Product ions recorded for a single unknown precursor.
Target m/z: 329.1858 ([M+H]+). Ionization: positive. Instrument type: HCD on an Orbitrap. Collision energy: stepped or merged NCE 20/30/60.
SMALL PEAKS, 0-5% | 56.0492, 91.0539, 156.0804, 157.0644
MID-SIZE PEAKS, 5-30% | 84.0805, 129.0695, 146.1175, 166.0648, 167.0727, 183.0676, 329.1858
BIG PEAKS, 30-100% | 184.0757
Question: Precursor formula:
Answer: C19H25N2O3+
Question: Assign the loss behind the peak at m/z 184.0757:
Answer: C7H15NO2
Question: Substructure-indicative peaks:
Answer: 91.0539 = benzyl/tropylium; 84.0805 = tetrahydropyridinium (piperidine type)
Question: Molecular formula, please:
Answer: C19H24N2O3
Question: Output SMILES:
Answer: O=C(c1c[nH]cc1Cc1ccccc1)N1CCC(OCCO)CC1
